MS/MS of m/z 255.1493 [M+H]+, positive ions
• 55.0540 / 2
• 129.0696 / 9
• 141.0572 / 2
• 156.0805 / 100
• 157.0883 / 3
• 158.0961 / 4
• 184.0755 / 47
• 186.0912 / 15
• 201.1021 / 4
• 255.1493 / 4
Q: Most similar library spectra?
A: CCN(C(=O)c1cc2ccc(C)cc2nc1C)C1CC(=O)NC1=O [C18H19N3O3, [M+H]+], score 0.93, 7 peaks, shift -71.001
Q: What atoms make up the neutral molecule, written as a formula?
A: C16H18N2O
Q: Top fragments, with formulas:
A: 201.1021 C12H13N2O+; 186.0912 C12H12NO+; 184.0755 C12H10NO+; 158.0961 C11H12N+; 156.0805 C11H10N+
Q: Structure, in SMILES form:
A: Cc1ccc2nc(C)c(C(=O)NCC3CC3)cc2c1
Q: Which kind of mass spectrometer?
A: Orbitrap ID-X
Q: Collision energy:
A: NCE 45
